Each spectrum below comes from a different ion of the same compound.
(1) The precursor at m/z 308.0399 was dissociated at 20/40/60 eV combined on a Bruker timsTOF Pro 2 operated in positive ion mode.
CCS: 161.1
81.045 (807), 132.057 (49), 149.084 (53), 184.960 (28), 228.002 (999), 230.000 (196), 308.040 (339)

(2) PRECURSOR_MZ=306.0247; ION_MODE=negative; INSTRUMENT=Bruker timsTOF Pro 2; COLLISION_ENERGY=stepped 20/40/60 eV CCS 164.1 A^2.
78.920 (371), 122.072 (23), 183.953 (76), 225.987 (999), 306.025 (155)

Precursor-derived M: 307.0326 from 308.0399 as [M+H]+, 307.0320 from 306.0247 as [M-H]-.
Q: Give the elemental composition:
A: C13H14BrN3O
Q: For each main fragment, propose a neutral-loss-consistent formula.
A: from the [M+H]+ precursor, 228.002 C9H11BrNO+, 149.084 C9H11NO+, 132.057 C7H6N3+, 81.045 C4H5N2+
Q: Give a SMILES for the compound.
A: Brc1ccc2c(c1)CN(Cc1c[nH]cn1)CCO2
